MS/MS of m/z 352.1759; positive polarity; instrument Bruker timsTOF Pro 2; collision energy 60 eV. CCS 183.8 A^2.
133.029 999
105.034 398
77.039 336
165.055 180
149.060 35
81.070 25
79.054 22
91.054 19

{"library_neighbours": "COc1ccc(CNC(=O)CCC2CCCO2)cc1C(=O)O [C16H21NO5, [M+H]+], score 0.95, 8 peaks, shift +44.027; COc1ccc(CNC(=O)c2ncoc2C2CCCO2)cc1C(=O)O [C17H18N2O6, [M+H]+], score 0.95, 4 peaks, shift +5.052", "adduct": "[M+H]+", "candidate_formulas": "C11H25N7O4S (-0.7 ppm), C18H25NO6 (+1.2 ppm), C13H26ClN5O4 (+3.7 ppm), C11H22FN7O5 (+5.6 ppm), C14H26F5NOS (+8.8 ppm); 39 CHNOPSFCl formulas within 10 ppm", "formula": "C18H25NO6", "fragments": "133.029 C8H5O2+; 105.034 C7H5O+; 77.039 C6H5+", "smiles": "C1(COC(C)C(=O)NCc2ccc(OC)c(C(=O)O)c2)CCCCO1"}
